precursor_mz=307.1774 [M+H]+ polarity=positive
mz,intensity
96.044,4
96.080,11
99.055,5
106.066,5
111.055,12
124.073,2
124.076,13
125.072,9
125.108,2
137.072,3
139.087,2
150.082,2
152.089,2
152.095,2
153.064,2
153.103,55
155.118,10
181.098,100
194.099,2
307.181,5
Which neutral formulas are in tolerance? C12H23FN4O4 (-0.7 ppm), C14H27ClN2O3 (-2.9 ppm), C15H22N4O3 (+3.0 ppm), C14H26O7 (+7.4 ppm), C10H20F2N8O (-8.8 ppm); 16 CHNOPSFCl formulas within 10 ppm
From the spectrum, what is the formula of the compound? C15H22N4O3
What's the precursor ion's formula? C15H23N4O3+
Structural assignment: CCc1onc(C)c1NC(=O)N1CCCC2C(=O)N(C)CC21
Which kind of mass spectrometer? Bruker timsTOF Pro 2
CE: stepped 20/40/60 eV
Collision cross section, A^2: 176.7
